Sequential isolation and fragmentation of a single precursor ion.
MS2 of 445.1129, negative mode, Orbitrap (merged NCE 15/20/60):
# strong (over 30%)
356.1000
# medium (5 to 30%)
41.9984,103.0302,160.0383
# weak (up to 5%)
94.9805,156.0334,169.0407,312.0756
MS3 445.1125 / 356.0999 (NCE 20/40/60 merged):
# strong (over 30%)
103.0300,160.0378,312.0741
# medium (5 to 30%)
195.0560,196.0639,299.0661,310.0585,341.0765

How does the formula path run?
C21H16F3N4O4-, minus C2H3NO3 gives C19H13F3N3O-
{"adduct": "[M+HCOO]-", "formula": "C20H15F3N4O2", "smiles": "CC(=O)C1=C(C)N(c2cccc(C(F)(F)F)c2)C(=O)NC1c1ccc(C#N)nc1"}
